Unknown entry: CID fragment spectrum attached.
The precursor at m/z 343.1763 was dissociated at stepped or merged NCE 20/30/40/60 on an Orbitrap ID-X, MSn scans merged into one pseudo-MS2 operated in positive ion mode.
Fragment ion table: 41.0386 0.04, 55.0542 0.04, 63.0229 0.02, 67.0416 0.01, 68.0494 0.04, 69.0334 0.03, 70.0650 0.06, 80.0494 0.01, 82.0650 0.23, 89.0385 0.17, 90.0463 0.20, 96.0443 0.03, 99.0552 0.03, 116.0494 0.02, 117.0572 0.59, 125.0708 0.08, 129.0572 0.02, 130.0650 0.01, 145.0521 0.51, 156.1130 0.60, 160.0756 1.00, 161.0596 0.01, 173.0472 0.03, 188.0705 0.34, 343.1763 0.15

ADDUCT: [M+H]+
NEUTRAL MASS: 342.1692
PRECURSOR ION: C18H23N4O3+
FRAGMENTS: 160.0756 C10H10NO+, 156.1130 C7H14N3O+, 117.0572 C8H7N+
FORMULA: C18H22N4O3
RDBE: 10
GROUPS: amide, methoxy, urea, benzene ring, indole, piperidine
SMILES: COc1ccc2[nH]cc(CC(=O)N3CCC4C(C3)NC(=O)N4C)c2c1
NAME: (3aR,7aS)-5-[2-(5-methoxy-1H-indol-3-yl)acetyl]-1-methyl-octahydro-1H-imidazo[4,5-c]pyridin-2-one
